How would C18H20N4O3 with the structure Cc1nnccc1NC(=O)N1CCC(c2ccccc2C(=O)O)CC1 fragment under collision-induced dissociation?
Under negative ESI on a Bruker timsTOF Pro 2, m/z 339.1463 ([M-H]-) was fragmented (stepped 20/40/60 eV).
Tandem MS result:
BEGIN PEAKS
{158.0973, 5%}
{183.0119, 4%}
{204.1025, 100%}
END PEAKS
Collision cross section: 204.8
